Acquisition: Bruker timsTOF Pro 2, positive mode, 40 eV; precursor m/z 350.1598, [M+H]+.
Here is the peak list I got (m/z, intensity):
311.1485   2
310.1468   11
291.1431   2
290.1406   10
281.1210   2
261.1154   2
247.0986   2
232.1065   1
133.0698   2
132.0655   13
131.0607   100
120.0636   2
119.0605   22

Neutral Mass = 349.1514
Precursor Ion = C17H19F3N5+
Formula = C17H18F3N5
Rdbe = 10
Smiles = FC(F)(F)c1cn2c(n1)CCC(CNCc1cccc3nccn13)C2
